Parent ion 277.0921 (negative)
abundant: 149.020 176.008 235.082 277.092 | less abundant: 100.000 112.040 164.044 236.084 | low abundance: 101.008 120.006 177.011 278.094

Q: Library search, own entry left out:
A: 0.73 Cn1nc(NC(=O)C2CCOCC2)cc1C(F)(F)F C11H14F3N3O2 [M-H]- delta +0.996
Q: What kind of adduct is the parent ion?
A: [M-H]-
Q: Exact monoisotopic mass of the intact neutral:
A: 278.0991
Q: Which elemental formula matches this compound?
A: C10H13F3N4O2
Q: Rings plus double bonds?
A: 5
Q: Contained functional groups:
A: amide, pyrazole, trifluoromethyl
Q: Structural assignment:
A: c1c(NC(=O)C(C)NC(C)=O)nn(C)c1C(F)(F)F
Q: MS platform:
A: Bruker timsTOF Pro 2
Q: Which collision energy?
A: 20/40/60 eV combined
Q: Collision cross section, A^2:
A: 169.1
